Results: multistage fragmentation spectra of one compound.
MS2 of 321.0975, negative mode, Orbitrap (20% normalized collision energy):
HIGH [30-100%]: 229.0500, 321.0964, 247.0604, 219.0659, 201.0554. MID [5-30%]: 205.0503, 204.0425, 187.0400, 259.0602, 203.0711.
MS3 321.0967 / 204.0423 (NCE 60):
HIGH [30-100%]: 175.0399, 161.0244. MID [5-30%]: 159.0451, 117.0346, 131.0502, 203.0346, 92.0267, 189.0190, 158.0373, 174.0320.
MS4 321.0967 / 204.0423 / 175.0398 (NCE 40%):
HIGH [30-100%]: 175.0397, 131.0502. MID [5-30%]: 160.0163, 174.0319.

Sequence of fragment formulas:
C16H17O7-, minus C5H9O3 gives C11H8O4-, minus CHO gives C10H7O3-
Adduct: [M-H]-
Give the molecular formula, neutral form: C16H18O7
Which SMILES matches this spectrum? c1ccc2c(c1O)C(=O)C1(O)C(C)OC(CCO)CC1(O)C2=O
Organisms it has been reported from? Streptomyces hebeiensis
